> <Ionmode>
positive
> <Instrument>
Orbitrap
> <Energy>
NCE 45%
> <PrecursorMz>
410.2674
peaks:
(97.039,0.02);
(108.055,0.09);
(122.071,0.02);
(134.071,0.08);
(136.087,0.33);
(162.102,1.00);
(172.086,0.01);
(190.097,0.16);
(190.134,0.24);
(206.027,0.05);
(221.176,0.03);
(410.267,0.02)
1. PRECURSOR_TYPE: [M+H]+
2. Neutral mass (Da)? 409.2590
3. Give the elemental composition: C22H31N7O
4. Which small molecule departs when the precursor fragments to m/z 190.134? C11H16N4O
5. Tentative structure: Cc1cc(N2CCC(N(C)C(=O)C3CCCN(c4ncccn4)C3)CC2)nc(C)n1
